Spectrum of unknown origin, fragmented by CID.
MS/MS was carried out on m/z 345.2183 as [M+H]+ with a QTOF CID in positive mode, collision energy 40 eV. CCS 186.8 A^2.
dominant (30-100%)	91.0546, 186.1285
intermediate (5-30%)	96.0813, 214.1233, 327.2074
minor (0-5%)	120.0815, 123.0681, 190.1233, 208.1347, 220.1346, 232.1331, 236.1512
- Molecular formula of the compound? C20H28N2O3
- Enter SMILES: O1CCC2(C1)CN(C(=O)CC1(O)CCCN(Cc3ccccc3)C1)C2
